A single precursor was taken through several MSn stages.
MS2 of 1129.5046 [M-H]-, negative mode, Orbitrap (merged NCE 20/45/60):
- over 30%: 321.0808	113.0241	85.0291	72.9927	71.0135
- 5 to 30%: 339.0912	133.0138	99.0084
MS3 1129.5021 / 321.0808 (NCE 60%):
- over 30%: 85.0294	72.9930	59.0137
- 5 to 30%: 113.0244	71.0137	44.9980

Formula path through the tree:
C54H81O25-, minus C42H64O15 gives C12H17O10-
FORMULA: C54H82O25
SMILES: CC1OC(OC2C(OC3C(OC4C(OC5CCC6(C)C(CCC7(C)C6CC=C6C8CC(C)(C(=O)O)CCC8(C)CCC67C)C5(C)C)OC(C(=O)O)C(O)C4O)OC(C(=O)O)C(O)C3O)OC(C(=O)O)C(O)C2O)C(O)C(O)C1O
